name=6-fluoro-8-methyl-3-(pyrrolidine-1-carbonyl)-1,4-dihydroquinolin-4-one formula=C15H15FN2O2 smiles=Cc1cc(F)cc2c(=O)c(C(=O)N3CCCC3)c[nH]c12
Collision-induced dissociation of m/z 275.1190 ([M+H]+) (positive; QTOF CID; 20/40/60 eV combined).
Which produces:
strong (>30%): 148.057 204.046 275.120
medium (5-30%): 72.082 101.040 160.057 176.052
weak (<5%): 75.024 121.046 128.051 146.041
Collision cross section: 159.1
